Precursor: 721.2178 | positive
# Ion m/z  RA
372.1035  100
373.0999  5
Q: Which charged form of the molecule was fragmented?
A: [2M+Na]+
Q: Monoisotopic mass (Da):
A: 349.1126
Q: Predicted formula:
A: C18H17F2NO4
Q: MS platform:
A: Bruker timsTOF Pro 2
Q: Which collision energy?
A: 20 eV
Q: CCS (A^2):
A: 257.8
